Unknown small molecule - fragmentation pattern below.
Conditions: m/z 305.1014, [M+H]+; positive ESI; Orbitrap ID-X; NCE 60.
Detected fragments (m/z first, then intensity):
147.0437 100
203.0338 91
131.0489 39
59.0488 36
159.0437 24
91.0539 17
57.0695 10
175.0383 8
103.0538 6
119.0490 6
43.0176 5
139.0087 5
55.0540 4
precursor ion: C16H17O6+
formula: C16H16O6
groups: alcohol; benzene ring; furan
smiles: CC(C)(O)C(O)COc1c2ccoc2cc2oc(=O)ccc12
name: Oxypeucedanin
